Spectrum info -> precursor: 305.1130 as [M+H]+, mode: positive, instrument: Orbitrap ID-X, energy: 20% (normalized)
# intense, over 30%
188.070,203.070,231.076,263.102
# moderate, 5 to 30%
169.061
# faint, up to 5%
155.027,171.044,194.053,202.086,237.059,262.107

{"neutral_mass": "304.1059", "formula": "C15H16N2O5", "precursor_ion": "C15H17N2O5+", "neutral_losses": "C2H2O (ketene) to 263.102", "groups": "ester, amide, imide, methoxy, urea, benzene ring", "name": "(Chimeric precursor selection)", "smiles": "COC(=O)C1C2c3ccccc3OC1(C)NC(=O)N2C(C)=O"}
